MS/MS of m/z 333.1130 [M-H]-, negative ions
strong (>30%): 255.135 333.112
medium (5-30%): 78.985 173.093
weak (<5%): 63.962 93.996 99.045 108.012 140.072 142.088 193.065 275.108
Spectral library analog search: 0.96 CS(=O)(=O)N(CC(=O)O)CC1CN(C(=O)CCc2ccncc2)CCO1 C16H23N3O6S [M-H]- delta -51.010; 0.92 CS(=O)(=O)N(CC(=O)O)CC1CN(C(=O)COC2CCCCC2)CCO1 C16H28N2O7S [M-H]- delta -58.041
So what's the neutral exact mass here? 334.1199
Anyone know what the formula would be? C13H22N2O6S
Which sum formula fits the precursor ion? C13H21N2O6S-
Title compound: 2-(N-{[4-(2-cyclopropylacetyl)morpholin-2-yl]methyl}methanesulfonamido)acetic acid
Structural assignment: CS(=O)(=O)N(CC(=O)O)CC1CN(C(=O)CC2CC2)CCO1
Which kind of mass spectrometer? Bruker timsTOF Pro 2
Collision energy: 20/40/60 eV combined
CCS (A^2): 173.2
